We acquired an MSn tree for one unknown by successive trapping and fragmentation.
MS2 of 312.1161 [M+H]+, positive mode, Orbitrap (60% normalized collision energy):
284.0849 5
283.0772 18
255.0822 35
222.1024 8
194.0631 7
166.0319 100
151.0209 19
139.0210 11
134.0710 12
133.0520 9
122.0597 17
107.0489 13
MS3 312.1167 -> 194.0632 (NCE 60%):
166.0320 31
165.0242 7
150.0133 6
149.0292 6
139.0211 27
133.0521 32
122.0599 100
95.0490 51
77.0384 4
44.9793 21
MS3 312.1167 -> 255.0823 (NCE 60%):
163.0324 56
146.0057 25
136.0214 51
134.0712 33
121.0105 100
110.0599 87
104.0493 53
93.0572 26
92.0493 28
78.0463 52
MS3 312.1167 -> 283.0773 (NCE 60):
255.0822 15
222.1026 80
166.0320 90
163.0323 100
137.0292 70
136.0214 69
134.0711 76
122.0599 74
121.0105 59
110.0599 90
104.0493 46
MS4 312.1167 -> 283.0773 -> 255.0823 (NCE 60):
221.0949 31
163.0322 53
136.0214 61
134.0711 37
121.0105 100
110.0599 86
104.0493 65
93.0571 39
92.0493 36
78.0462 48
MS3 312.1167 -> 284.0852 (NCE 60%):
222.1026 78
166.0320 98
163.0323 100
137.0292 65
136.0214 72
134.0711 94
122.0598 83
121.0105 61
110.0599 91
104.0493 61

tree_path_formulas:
C17H18N3OS+ -(C3H5O)-> C14H13N3S+
C17H18N3OS+ -(C2H5)-> C15H13N3OS+ -(CO)-> C14H13N3S+
C17H18N3OS+ -(C2H4)-> C15H14N3OS+
1. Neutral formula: C17H17N3OS
2. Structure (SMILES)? CCOc1ccc(-c2csc(Nc3cc(C)ccn3)n2)cc1
